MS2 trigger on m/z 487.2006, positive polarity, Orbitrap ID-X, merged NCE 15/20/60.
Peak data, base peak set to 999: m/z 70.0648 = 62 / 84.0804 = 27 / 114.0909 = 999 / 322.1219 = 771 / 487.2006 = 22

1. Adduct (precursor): [M+H]+
2. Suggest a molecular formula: C24H30N4O5S
3. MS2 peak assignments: 322.1219 C15H20N3O3S+, 114.0909 C6H12NO+, 70.0648 C4H8N+
4. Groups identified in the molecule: ester; amide; tertiary amine; thioether; benzene ring; morpholine; pyrimidine
5. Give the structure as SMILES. CCOC(=O)c1ccccc1NC(=O)CSc1nc(=O)n(CCN2CCOCC2)c2c1CCC2
